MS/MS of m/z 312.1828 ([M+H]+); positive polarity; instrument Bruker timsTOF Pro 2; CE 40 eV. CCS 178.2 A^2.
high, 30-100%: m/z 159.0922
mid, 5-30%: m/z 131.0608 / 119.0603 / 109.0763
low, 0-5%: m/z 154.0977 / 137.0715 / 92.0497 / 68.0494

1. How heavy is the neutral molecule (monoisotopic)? 311.1746
2. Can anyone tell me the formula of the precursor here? C17H22N5O+
3. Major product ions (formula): 159.0922 C10H11N2+; 137.0715 C7H9N2O+; 131.0608 C8H7N2+; 119.0603 C7H7N2+; 109.0763 C6H9N2+; 92.0497 C6H6N+
4. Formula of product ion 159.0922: C10H11N2+
5. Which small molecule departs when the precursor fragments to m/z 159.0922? C7H11N3O
6. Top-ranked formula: C17H21N5O
7. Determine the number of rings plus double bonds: 10
8. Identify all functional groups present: amide; benzene ring; imidazole; pyrazole
9. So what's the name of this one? N-[1-(1H-1,3-benzodiazol-2-yl)propyl]-2-(3,5-dimethyl-1H-pyrazol-4-yl)acetamide
10. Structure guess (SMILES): CCC(NC(=O)Cc1c(C)n[nH]c1C)c1nc2ccccc2[nH]1
